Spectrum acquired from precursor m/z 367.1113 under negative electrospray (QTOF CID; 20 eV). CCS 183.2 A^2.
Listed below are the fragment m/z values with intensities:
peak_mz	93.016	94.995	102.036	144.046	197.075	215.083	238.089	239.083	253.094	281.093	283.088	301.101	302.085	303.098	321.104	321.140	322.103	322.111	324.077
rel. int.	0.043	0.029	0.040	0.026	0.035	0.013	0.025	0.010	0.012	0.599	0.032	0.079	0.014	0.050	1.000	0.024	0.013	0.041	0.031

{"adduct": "[M+HCOO]-", "neutral_mass": "322.1129", "precursor_ion": "C17H17F2N2O5-", "fragments": "321.104 C16H15F2N2O3-, 281.093 C16H13N2O3-, 93.016 C3H3F2O-", "neutral_losses": "CH2O2 (formic acid from the adduct) to 321.104", "formula": "C16H16F2N2O3", "rdbe": "9", "name": "1-[3-(difluoromethyl)-3-hydroxyazetidin-1-yl]-3-(5-phenyl-1,3-oxazol-2-yl)propan-1-one", "smiles": "O=C(CCc1ncc(-c2ccccc2)o1)N1CC(O)(C(F)F)C1"}
